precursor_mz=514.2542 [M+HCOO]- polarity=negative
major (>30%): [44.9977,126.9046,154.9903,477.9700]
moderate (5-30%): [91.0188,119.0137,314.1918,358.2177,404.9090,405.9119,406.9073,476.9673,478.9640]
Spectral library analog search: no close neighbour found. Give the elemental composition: C24H34F3N3O3. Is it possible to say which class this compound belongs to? Amino acids, peptides, and analogues. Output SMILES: COC1COCCC1NC1CCC(C(=O)N2CCc3ncc(C(F)(F)F)cc3C2)(C(C)C)C1. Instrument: Orbitrap ID-X, MSn scans merged into one pseudo-MS2. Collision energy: stepped or merged NCE 15/20/40/60.
